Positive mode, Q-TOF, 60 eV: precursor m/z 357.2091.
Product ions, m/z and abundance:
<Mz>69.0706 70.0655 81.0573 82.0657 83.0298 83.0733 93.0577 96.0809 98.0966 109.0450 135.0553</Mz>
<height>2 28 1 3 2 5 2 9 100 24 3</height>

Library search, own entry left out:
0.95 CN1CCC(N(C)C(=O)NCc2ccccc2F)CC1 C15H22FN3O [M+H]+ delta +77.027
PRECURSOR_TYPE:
[M+H]+
State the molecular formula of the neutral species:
C20H25FN4O
Assigned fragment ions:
109.0450 C7H6F+, 98.0966 C6H12N+, 96.0809 C6H10N+, 83.0733 C5H9N+, 70.0655 C4H8N+
What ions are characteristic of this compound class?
109.0450 = fluorobenzyl
Key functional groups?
tertiary amine; urea; benzene ring; pyridine; piperidine; aryl fluoride
Proposed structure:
CN1CCC(N(Cc2ccccc2F)C(=O)NCc2ccncc2)CC1
